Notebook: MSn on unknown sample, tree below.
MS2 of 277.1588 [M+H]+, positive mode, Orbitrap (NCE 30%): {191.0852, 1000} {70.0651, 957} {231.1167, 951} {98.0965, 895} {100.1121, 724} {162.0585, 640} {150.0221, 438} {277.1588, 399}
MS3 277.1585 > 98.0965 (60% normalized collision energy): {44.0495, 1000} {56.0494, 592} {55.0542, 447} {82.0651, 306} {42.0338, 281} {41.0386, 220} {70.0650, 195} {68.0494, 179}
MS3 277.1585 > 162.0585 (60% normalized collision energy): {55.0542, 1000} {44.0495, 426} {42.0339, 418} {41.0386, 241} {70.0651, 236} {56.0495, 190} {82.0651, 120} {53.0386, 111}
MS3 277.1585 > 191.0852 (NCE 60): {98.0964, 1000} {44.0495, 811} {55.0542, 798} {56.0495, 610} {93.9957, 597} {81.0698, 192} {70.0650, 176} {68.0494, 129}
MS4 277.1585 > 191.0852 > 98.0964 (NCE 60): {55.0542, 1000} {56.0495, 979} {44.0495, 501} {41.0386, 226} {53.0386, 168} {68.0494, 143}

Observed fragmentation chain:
C12H25N2O3S+ -(C6H13NO3S)-> C6H12N+
C12H25N2O3S+ -(C6H13NO)-> C6H12NO2S+
C12H25N2O3S+ -(C5H10O)-> C7H15N2O2S+ -(CH3NO2S)-> C6H12N+
FORMULA: C12H24N2O3S
SMILES: O=S(=O)(N1CCCCCC1)N1CCCC1CCO
